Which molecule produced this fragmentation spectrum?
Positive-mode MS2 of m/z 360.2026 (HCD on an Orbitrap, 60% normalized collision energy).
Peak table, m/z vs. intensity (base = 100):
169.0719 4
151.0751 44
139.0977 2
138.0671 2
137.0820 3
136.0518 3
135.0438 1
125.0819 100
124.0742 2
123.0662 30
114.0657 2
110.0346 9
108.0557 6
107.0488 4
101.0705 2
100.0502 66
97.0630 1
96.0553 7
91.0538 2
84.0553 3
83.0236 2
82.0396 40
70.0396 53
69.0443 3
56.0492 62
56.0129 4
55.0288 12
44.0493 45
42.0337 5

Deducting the [M+H]+ adduct from the precursor gives 360.2026 - 1.0073 = 359.1953 Da.
Got 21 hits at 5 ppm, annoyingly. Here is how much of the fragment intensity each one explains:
C18H25N5O3 -1.2 ppm, 100%
C13H26ClN9O +1.2 ppm, 100%
C12H26N9O2P +1.7 ppm, 100%
Equal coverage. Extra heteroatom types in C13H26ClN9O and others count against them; C18H25N5O3 stands (-1.2 ppm, RDBE 9).
Observed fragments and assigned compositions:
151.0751 C9H11O2+, loss of C9H15N5O
125.0819 C5H9N4+, loss of C13H17NO3
70.0396 C2H4N3+, loss of C16H22N2O3
56.0492 C3H6N+, loss of C15H20N4O3
44.0493 C2H6N+, loss of C16H20N4O3
Fragment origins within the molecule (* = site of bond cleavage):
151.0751 *Cc1ccc(OC)c(OC)c1
125.0819 *N1CCn2cnnc2C1
70.0396 *c1nncn1*
56.0492 *NCC(*)C
Record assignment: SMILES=O=C(NCC(C)Cc1ccc(OC)c(OC)c1)N1CCn2cnnc2C1; formula=C18H25N5O3
